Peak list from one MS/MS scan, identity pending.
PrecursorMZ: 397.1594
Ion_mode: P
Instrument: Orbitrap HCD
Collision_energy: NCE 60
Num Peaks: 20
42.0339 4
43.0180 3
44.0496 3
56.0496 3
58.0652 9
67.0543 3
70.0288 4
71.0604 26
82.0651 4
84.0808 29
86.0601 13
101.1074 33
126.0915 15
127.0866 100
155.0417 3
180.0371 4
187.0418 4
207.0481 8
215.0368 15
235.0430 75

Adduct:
[M+H]+
Which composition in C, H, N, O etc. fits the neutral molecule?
C17H19F3N6O2
Proposed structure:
CC(=O)N1CCN(C(=O)Nc2ccn(-c3ncccc3C(F)(F)F)n2)C(C)C1
Title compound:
4-acetyl-2-methyl-N-{1-[3-(trifluoromethyl)pyridin-2-yl]-1H-pyrazol-3-yl}piperazine-1-carboxamide
